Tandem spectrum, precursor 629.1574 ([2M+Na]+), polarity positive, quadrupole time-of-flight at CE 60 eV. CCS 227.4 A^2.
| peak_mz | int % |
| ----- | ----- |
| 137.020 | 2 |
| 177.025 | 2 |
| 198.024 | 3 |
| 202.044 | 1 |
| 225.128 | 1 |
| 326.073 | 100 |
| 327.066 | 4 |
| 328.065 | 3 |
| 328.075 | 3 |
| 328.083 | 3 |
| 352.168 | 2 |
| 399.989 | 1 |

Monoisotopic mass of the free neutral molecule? 303.0842
Molecular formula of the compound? C15H14FN3OS
Composition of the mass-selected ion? C30H28F2N6NaO2S2+
